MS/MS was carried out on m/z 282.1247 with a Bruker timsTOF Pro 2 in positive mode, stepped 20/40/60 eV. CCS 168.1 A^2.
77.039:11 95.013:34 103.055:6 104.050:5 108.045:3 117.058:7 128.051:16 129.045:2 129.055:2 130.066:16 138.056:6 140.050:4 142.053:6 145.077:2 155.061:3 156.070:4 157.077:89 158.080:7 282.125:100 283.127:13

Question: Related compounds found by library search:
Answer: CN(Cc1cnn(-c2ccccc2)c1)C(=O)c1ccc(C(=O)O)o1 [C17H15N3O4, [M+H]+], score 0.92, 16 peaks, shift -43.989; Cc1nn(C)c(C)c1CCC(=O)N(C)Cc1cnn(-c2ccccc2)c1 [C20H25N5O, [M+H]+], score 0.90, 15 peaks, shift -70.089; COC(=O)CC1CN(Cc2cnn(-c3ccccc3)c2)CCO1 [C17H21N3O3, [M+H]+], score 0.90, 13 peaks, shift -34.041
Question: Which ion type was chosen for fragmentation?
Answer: [M+H]+
Question: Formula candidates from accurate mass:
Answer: C15H20ClNO2 (-3.0 ppm), C16H15N3O2 (+3.5 ppm), C10H17F2N3O4 (-4.6 ppm), C11H15F4N3O (+8.2 ppm), C9H12FN9O (+9.0 ppm); 21 CHNOPSFCl formulas within 10 ppm
Question: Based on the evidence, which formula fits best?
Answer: C16H15N3O2
Question: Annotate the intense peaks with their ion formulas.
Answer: 130.066 C9H8N+; 128.051 C9H6N+; 77.039 C6H5+
Question: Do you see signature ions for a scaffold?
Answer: 77.039 = phenyl
Question: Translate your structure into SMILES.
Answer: Cc1cccc2[nH]c(CNC(=O)c3cccc(O)c3)nc12
